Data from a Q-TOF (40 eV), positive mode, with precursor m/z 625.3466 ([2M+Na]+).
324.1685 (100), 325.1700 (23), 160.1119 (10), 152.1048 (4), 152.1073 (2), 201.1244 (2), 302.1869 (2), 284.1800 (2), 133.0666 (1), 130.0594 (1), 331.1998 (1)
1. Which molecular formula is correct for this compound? C17H23N3O2
2. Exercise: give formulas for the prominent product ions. 324.1685 C17H23N3NaO2+, 152.1048 C7H15NNaO+
3. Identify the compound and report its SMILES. CC(NC(=O)N(C)CC1CCCC1O)c1cccc(C#N)c1
